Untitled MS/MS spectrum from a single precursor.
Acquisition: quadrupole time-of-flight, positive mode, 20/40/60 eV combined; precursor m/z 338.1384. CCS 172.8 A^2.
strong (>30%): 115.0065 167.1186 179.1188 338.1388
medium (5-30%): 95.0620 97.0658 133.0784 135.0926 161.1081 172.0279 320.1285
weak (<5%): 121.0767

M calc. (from [M+H]+): 338.1384 - 1.0073 = 337.1311 Da
Accurate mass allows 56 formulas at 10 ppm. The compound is C15H20ClN5O2 (+1.7 ppm, 8 rings plus double bonds).
Main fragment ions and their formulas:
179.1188 C10H15N2O+, loss of C5H6ClN3O
172.0279 C6H7ClN3O+, loss of C9H14N2O
167.1186 C9H15N2O+, loss of C6H6ClN3O
115.0065 C4H4ClN2+, loss of C11H17N3O2
95.0620 C5H7N2+, loss of C10H14ClN3O2
Which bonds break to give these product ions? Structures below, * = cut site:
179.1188 *CC1CCCOC1c1ccnn1C
172.0279 *CNC(=O)Cn1cc(Cl)cn1
167.1186 *C1CCCOC1c1ccnn1C
115.0065 *Cn1cc(Cl)cn1
Verdict: 2-(4-chloro-1H-pyrazol-1-yl)-N-{[(2R,3S)-2-(1-methyl-1H-pyrazol-5-yl)oxan-3-yl]methyl}acetamide, formula C15H20ClN5O2, SMILES C(C(=O)NCC1CCCOC1c1ccnn1C)n1cc(Cl)cn1.
